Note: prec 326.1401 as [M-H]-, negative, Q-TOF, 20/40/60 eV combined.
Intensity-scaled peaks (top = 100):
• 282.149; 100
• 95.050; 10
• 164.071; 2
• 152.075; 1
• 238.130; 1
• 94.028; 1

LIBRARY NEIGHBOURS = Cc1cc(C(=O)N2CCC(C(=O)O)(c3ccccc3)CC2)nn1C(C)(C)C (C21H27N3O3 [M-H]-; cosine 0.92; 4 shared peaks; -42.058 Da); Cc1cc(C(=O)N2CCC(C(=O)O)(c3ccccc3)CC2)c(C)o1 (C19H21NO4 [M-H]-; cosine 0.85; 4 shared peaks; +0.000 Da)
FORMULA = C19H21NO4
PRECURSOR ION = C19H20NO4-
FRAGMENTS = 282.149 C18H20NO2-, 95.050 C6H7O-
NEUTRAL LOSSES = CO2 (carbon dioxide) to 282.149
RDBE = 10
GROUPS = carboxylic acid; amide; benzene ring; piperidine; furan
SMILES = c1ccccc1C1(C(=O)O)CCN(C(=O)c2cc(C)c(C)o2)CC1
